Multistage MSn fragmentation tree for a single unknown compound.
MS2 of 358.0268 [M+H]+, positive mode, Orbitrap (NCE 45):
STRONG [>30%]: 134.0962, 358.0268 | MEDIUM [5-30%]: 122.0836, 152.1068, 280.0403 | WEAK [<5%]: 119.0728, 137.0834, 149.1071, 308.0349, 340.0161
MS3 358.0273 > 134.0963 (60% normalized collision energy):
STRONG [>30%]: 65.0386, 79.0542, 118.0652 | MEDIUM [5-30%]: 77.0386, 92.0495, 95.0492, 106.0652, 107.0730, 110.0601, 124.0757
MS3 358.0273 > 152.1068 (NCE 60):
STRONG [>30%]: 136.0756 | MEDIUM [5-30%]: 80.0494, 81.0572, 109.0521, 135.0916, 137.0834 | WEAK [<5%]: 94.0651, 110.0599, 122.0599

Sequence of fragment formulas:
C15H15Cl3N3O+ -(C6H3Cl3N2O)-> C9H12N+
Elemental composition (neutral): C15H14Cl3N3O. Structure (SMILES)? Cc1ccnc(C(C)C)c1NC(=O)c1cc(Cl)c(Cl)nc1Cl.
